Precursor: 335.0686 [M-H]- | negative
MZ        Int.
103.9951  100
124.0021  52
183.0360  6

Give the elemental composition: C13H15F3N2O3S. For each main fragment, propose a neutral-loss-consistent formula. 124.0021 C3HF3NO-, 103.9951 C3F2NO-. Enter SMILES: COc1cccc(CSCC(=O)NC(=O)NCC(F)(F)F)c1. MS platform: Bruker timsTOF Pro 2. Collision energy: 40 eV. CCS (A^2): 178.5.
